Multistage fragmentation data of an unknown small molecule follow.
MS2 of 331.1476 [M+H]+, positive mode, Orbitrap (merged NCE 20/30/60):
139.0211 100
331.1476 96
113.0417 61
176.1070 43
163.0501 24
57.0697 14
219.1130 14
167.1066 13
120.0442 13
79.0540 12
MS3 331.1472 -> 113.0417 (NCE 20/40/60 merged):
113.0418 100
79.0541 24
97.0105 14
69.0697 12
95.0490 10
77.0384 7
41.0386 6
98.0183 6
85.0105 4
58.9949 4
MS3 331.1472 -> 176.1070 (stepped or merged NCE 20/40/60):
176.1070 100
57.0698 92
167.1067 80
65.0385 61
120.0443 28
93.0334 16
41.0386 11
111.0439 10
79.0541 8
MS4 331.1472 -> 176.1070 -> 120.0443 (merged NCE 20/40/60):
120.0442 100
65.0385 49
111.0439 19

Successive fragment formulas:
C18H23N2O2S+ -(C12H14N2O2)-> C6H9S+
C18H23N2O2S+ -(C7H9NOS)-> C11H14NO+ -(C4H8)-> C7H6NO+
1. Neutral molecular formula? C18H22N2O2S
2. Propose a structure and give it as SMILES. CCCCOc1cccc(C=NNC(=O)c2csc(C)c2C)c1
